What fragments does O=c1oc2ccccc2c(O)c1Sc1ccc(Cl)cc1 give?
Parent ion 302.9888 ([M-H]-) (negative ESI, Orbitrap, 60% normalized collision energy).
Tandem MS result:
m/z, height, Ion
71.967, 2, 
108.003, 5, C6H4S-
135.998, 3, 
142.972, 31, C6H4ClS-
147.998, 9, C8H4OS-
149.006, 100, C8H5OS-
154.972, 2, 
163.993, 32, C8H4O2S-
182.967, 39, 
191.988, 28, C9H4O3S-
223.021, 2, C14H7OS-
258.998, 6, C14H8ClOS-
302.988, 3, C15H8ClO3S-
